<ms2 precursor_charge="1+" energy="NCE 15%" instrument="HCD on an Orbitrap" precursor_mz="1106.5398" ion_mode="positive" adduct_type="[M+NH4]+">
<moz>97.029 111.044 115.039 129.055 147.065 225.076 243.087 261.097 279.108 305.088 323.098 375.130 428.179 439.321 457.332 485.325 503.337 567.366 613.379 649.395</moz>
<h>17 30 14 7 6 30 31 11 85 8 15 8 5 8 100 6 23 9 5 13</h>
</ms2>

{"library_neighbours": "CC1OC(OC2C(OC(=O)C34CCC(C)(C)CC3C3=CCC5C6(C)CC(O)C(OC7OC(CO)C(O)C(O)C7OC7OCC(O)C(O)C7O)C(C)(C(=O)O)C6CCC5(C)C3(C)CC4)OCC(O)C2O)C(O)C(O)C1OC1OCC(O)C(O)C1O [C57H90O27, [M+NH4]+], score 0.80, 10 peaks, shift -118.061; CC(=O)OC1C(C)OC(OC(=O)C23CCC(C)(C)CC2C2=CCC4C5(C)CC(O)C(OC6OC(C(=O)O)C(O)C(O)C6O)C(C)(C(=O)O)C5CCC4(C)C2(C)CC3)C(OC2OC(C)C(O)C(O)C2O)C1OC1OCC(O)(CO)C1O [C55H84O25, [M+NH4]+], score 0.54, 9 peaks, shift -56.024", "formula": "C52H80O24", "fragments": "279.108 C11H19O8+; 243.087 C11H15O6+; 97.029 C5H5O2+", "smiles": "CC1OC(OC2C(OC(=O)C34CCC(C)(C)CC3C3=CCC5C6(C)CC(O)C(OC7OC(C(=O)O)C(O)C(O)C7O)C(C)(C(=O)O)C6CCC5(C)C3(C)CC4)OCC(O)C2O)C(O)C(O)C1OC1OCC(O)C(O)C1O", "name": "3-GluA-28-Xyl(1-4)Rha(1-2)Ara Medicagenic acid (NMR)", "main_family": "Fabaceae"}
